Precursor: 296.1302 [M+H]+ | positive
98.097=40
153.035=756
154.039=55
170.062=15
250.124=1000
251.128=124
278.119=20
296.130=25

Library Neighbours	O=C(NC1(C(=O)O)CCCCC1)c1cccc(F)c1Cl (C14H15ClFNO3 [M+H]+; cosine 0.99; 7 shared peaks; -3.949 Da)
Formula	C15H18FNO4
Fragments	250.124 C14H17FNO2+, 153.035 C8H6FO2+, 98.097 C6H12N+
Neutral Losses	CH2O2 (formic acid (or H2O + CO)) to 250.124
Smiles	COc1cccc(C(=O)NC2(C(=O)O)CCCCC2)c1F
Instrument	Bruker timsTOF Pro 2
Collision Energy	20 eV
Ccs	164.0
